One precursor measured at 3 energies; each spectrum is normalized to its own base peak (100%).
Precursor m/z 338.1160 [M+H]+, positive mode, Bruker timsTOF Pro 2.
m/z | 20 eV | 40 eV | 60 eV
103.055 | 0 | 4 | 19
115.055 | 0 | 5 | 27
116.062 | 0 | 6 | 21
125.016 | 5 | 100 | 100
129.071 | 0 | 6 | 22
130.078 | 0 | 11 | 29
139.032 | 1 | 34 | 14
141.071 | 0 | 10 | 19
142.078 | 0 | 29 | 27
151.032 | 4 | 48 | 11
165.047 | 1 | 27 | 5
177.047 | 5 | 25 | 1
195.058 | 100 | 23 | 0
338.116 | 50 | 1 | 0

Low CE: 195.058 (C11H12ClO+) most intense. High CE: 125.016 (C7H6Cl+) most intense.
Question: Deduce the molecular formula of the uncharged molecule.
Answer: C17H20ClNO4
Question: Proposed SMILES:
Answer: O=C(O)C1CCN(C(=O)C2(c3ccccc3Cl)CCOCC2)C1
